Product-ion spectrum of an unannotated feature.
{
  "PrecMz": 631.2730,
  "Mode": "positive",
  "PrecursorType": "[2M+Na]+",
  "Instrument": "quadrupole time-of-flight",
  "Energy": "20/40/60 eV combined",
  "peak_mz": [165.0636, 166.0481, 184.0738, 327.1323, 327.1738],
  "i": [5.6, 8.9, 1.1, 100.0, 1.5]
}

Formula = C16H20N2O4
Smiles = c1ccccc1C(NC(=O)CN1CCCC1=O)C(C)C(=O)O
